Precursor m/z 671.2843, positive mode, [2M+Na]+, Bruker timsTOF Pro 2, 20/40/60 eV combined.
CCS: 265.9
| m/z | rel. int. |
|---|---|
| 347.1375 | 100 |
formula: C19H20N2O3
